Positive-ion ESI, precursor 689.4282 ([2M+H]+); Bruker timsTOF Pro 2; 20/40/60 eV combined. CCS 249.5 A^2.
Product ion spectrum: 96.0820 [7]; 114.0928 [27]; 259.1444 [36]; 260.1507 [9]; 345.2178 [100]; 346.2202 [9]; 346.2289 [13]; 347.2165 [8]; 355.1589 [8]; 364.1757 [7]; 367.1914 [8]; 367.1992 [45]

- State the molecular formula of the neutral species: C20H28N2O3
- Deduced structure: c1ccc(CNC(=O)NC2CC3CCC2O3)cc1COC1CCCC1
